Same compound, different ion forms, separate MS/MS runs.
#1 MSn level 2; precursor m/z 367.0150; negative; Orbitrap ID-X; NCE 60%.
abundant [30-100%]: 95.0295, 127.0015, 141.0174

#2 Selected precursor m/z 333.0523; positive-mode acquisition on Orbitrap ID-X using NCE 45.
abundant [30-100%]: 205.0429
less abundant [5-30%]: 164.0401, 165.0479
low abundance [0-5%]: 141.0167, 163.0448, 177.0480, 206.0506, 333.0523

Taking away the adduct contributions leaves 332.0456 from 367.0150 as [M+Cl]-, 332.0450 from 333.0523 as [M+H]+.
1. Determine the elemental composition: C16H13FN2OS2
2. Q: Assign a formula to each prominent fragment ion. from the [M+Cl]- precursor, 141.0174 C7H6FS-
3. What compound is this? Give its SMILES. Cc1nc2cc(NC(=O)CSc3ccc(F)cc3)ccc2s1
